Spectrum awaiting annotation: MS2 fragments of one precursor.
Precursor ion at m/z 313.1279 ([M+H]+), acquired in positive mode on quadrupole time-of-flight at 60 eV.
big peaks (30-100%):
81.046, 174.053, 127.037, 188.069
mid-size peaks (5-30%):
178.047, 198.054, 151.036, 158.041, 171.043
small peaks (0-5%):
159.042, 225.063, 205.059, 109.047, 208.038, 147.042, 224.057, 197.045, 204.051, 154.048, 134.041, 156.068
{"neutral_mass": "312.1198", "precursor_ion": "C14H16F3N4O+", "fragments": "198.054 C10H7F3N+; 188.069 C9H9F3N+; 174.053 C8H7F3N+; 171.043 C9H6F3+; 159.042 C8H6F3+", "formula": "C14H15F3N4O", "rdbe": "8", "groups": "amide, primary amine, benzene ring, imidazole, trifluoromethyl", "smiles": "CN(Cc1c[nH]cn1)C(=O)C(N)c1cccc(C(F)(F)F)c1", "name": "2-amino-N-[(1H-imidazol-4-yl)methyl]-N-methyl-2-[3-(trifluoromethyl)phenyl]acetamide"}
